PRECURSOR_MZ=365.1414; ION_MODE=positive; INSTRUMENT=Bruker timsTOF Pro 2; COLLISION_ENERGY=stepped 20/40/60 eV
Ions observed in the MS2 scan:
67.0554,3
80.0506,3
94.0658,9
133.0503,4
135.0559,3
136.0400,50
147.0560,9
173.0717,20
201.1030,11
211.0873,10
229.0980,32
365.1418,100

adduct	[M+H]+
precursor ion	C20H18FN4O2+
formula	C20H17FN4O2
groups	benzene ring; piperidine; aryl fluoride
smiles	Fc1ccc(-c2noc(C3CCCN(c4nc5ccccc5o4)C3)n2)cc1
name	2-{3-[3-(4-fluorophenyl)-1,2,4-oxadiazol-5-yl]piperidin-1-yl}-1,3-benzoxazole
